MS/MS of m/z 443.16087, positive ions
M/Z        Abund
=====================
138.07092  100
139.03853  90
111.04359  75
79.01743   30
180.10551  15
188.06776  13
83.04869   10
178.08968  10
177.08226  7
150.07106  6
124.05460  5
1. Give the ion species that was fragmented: [M+H]+
2. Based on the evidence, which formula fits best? C23H23FN2O6
3. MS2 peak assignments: 139.03853 C7H7O3+, 138.07092 C8H9FN+, 111.04359 C6H7O2+
4. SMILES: COC(=O)c1ccc(COc2coc(CN3CCN(c4ccccc4F)CC3)cc2=O)o1
5. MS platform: Orbitrap ID-X
6. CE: NCE 60
